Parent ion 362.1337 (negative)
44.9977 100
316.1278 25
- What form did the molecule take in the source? [M+HCOO]-
- Possible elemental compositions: C14H18F3N3O2 (+1.2 ppm), C12H15N9O2 (+2.0 ppm), C11H25ClFN3O2S (+4.7 ppm); 20 CHNOPSFCl formulas within 5 ppm
- Anyone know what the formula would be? C14H18F3N3O2
- Predicted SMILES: c1(C(F)(F)F)cc(C2CC2)n(CC(=O)NCC2CCCO2)n1
- Which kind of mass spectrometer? Orbitrap ID-X
- CE: NCE 15
